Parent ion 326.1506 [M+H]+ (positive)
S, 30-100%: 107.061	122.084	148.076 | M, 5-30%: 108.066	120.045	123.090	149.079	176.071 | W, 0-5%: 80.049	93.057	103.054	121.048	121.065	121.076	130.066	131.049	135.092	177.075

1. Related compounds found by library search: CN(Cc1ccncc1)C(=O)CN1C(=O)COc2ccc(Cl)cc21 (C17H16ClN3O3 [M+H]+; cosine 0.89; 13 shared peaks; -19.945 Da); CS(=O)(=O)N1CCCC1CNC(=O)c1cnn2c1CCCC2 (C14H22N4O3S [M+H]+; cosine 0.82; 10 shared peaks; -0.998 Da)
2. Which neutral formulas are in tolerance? C18H19N3O3 (+2.1 ppm), C10H24ClN7OS (-5.6 ppm), C18H19F4N (-6.3 ppm), C11H24FN5OS2 (+8.3 ppm); 38 CHNOPSFCl formulas within 10 ppm
3. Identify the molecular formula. C18H19N3O3
4. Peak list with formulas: 176.071 C10H10NO2+, 148.076 C9H10NO+, 122.084 C7H10N2+, 121.076 C7H9N2+, 120.045 C7H6NO+, 107.061 C6H7N2+, 80.049 C5H6N+
5. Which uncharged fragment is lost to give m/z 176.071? C8H10N2O
6. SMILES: CC1Oc2ccccc2N(CC(=O)N(C)Cc2ccncc2)C1=O
7. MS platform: Bruker timsTOF Pro 2
8. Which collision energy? 40 eV
9. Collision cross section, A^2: 177.4
